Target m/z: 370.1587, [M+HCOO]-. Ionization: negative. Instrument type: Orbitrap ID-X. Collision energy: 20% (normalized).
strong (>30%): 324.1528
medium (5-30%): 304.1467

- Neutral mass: 325.1602
- Possible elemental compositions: C16H21F2N3O2 (+1.0 ppm), C11H19N9O3 (-1.8 ppm), C19H23N3S (-2.4 ppm); 17 CHNOPSFCl formulas within 5 ppm
- Give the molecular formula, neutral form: C16H21F2N3O2
- Neutral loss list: CH2O2 (formic acid from the adduct) to 324.1528
- Candidate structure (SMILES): O=C(Nc1cnc2c(c1)CCCC2)N1CCC(F)(F)C(CO)C1
